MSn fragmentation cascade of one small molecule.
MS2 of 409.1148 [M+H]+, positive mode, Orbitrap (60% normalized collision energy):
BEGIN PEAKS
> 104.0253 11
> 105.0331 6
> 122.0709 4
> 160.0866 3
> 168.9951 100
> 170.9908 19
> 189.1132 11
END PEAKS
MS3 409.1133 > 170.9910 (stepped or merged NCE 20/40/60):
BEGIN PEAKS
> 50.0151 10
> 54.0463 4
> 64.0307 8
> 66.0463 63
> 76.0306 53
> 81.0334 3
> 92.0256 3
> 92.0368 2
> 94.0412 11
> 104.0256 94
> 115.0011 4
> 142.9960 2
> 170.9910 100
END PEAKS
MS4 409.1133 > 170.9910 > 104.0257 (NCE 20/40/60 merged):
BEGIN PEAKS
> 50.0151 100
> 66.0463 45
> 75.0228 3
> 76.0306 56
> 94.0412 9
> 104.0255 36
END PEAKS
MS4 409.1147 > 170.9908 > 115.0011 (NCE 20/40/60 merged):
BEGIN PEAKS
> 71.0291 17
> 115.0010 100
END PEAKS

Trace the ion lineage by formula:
C18H19F2N4O3S+ -(C11H15FN4O)-> C7H4FO2S+ -(FOS)-> C7H4O+
C18H19F2N4O3S+ -(C11H15FN4O)-> C7H4FO2S+ -(C2O2)-> C5H4FS+
FORMULA: C18H18F2N4O3S
SMILES: O=C(c1ccccc1S(=O)(=O)C(F)F)N1CC2CN(c3cnccn3)CC2C1
